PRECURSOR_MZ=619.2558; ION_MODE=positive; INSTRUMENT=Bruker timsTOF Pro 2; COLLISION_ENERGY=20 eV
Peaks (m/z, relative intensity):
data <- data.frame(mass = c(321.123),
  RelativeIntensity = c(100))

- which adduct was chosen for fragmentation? [2M+Na]+
- Composition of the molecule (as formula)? C14H19FN2O4
